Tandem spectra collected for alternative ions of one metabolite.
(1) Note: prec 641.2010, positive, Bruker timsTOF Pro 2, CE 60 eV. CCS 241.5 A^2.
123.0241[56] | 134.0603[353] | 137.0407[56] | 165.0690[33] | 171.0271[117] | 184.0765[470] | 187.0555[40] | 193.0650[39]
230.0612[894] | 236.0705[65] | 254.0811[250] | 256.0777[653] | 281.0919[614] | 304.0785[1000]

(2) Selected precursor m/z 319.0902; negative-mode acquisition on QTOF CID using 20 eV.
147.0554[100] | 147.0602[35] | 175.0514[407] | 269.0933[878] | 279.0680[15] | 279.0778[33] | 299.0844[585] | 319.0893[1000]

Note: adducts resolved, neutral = 320.0969 from 641.2010 as [2M+H]+; 320.0975 from 319.0902 as [M-H]-.
Molecular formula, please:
C16H14F2N2O3
Assigned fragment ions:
from the [M-H]- precursor, 299.0844 C16H12FN2O3-; 279.0778 C16H11N2O3-; 269.0933 C15H13N2O3-; 175.0514 C9H7N2O2-; 147.0554 C8H7N2O-
Proposed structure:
NC(=O)c1cccc(CNC(=O)c2cccc(OC(F)F)c2)c1
Compound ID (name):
3-({[3-(difluoromethoxy)phenyl]formamido}methyl)benzamide
